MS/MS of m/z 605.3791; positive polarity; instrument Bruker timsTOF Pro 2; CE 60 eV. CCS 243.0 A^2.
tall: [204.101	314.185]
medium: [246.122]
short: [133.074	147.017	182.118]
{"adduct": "[2M+Na]+", "formula": "C16H25N3O2", "fragments": "314.185 C16H25N3NaO2+, 246.122 C11H17N3NaO2+, 147.017 C5H4N2NaO2+", "smiles": "O=C(CCc1nc(C2CCCC2)no1)N1CCCCCC1"}
